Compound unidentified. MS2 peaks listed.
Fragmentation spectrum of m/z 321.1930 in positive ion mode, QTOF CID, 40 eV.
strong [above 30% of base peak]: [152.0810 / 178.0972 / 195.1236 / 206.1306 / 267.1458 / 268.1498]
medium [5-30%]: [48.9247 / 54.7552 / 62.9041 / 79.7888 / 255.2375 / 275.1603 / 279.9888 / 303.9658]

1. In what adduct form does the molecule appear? [M+H]+
2. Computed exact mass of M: 320.1848
3. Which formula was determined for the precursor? C16H25N4O3+
4. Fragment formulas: 267.1458 C12H19N4O3+, 195.1236 C9H15N4O+, 152.0810 C7H10N3O+
5. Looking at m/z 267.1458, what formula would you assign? C12H19N4O3+
6. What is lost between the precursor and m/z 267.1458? C4H6
7. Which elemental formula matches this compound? C16H24N4O3
8. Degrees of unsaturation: 7
9. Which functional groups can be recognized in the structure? amide, methoxy, aniline nitrogen, piperazine, pyrimidine
10. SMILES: COc1ccnc(N2CCN(C(=O)C(C)OCC3CC3)CC2)n1
11. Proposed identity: 2-(cyclopropylmethoxy)-1-[4-(4-methoxypyrimidin-2-yl)piperazin-1-yl]propan-1-one
